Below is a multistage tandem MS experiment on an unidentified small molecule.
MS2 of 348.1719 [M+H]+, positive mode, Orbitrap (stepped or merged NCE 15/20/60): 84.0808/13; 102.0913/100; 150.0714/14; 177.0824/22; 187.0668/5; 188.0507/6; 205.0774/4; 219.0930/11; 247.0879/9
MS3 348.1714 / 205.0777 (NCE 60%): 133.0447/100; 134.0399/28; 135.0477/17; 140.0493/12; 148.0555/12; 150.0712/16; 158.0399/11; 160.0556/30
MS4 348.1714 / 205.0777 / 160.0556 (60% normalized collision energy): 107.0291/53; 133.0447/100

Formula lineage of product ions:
C18H23FN3O3+, minus C7H13NO2 gives C11H10FN2O+, minus CH3NO gives C10H7FN+
formula	C18H22FN3O3
smiles	CC(=O)NC(Cc1c[nH]c2cc(F)ccc12)C(=O)N1CCC(CO)C1
